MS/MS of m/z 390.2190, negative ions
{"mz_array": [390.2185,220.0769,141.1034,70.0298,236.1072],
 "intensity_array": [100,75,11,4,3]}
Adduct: [M-H]-
Candidate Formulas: C24H29N3O2 (+0.8 ppm), C16H33N5O4S (+2.4 ppm), C14H32F3N5O2S (+8.7 ppm), C19H35ClFN3S (+9.8 ppm); 45 CHNOPSFCl formulas within 10 ppm
Formula: C24H29N3O2
Fragments: 220.0769 C15H10NO-; 141.1034 C7H13N2O-; 70.0298 C3H4NO-
Groups: amide, methoxy, secondary amine, benzene ring, indole, pyrrolidine
Smiles: CCC1NCCC1C(=O)NCC(c1ccc(OC)cc1)c1c[nH]c2ccccc12
Instrument: Bruker timsTOF Pro 2
Collision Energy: stepped 20/40/60 eV
Ccs: 201.4
